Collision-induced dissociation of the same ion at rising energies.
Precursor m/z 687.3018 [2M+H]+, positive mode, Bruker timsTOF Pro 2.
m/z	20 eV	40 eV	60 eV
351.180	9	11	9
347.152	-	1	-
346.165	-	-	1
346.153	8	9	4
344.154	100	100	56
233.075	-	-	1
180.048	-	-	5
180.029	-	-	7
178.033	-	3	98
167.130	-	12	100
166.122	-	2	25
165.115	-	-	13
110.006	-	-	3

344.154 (C17H22N5OS+) dominates at low energy and 167.130 (C8H15N4+) at high energy.
FORMULA	C17H21N5OS
SMILES	Cc1oc(-c2ccsc2)nc1CN1CCn2c(nnc2C(C)C)C1
